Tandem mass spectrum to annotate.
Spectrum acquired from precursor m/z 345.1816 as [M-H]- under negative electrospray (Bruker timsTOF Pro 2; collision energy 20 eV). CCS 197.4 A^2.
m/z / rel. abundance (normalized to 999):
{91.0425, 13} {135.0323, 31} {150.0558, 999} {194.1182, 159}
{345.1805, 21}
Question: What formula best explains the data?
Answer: C19H26N2O4
Question: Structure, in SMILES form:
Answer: C1CCC(CC(=O)NC(C)C)(C(=O)Nc2cccc(C(=O)OC)c2)C1
Question: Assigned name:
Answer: methyl 3-(1-{[(propan-2-yl)carbamoyl]methyl}cyclopentaneamido)benzoate
